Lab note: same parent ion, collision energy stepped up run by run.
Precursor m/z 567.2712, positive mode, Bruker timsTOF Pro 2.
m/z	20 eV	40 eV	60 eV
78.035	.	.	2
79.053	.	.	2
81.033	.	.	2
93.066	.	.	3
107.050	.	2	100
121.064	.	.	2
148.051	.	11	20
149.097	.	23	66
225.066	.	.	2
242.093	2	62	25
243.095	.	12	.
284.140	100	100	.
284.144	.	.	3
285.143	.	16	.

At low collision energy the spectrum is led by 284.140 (C16H18N3O2+); at high energy, 107.050 (C7H7O+) takes over.
Precursor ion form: [2M+H]+
Q: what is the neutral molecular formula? C16H17N3O2
Deduced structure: CC(C)Oc1cccc(Cn2nc3ccccn3c2=O)c1
